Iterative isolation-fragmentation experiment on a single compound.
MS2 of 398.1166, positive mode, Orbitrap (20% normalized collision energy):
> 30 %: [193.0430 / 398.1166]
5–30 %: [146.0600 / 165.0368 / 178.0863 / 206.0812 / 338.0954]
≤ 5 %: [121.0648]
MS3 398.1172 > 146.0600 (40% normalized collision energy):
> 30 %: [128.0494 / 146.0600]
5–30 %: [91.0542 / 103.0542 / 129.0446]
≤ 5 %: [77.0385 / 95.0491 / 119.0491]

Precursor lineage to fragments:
C20H20N3O4S+ -(C11H12N2O3S)-> C9H8NO+
What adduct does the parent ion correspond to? [M+H]+. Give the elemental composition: C20H19N3O4S. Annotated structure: COC(=O)C(Cc1ccccc1)NC(=O)c1snnc1-c1ccc(OC)cc1.
